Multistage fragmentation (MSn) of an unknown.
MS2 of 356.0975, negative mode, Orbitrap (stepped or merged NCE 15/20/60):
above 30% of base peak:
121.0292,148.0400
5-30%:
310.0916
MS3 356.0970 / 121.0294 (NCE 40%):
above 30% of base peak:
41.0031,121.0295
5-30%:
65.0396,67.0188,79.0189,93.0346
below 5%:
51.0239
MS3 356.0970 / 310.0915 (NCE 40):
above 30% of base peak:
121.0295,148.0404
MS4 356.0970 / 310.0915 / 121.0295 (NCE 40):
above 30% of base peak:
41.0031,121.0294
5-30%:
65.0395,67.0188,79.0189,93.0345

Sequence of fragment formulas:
C15H18NO9-, minus C8H13NO7 gives C7H5O2-
C15H18NO9-, minus CH2O2 gives C14H16NO7-, minus C7H11NO5 gives C7H5O2-
Which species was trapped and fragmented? [M+HCOO]-
So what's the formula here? C14H17NO7
What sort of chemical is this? Carbohydrates and carbohydrate conjugates
Anyone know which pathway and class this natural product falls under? Amino acids and Peptides; Amino acid glycosides
Output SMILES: N#CCc1ccc(O)cc1OC1OC(CO)C(O)C(O)C1O
What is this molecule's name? Ehretioside B
